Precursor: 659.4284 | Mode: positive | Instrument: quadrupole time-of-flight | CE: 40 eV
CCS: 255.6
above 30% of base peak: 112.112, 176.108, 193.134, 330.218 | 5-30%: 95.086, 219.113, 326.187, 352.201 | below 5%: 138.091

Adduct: [2M+H]+
Formula: C19H27N3O2
Fragments: 330.218 C19H28N3O2+; 193.134 C11H17N2O+; 176.108 C11H14NO+; 112.112 C7H14N+; 95.086 C7H11+
Smiles: CC(C)C(=O)Nc1cccc(CNC(=O)NCC2CC=CCC2)c1
